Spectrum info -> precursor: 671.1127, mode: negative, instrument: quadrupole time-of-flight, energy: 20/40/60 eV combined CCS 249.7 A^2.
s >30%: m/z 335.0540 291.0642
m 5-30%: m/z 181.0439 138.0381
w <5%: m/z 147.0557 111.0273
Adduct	[2M-H]-
Formula	C15H16N2O3S2
Smiles	O=C(O)C1CCC(=O)N(CCc2cccs2)C1c1cscn1
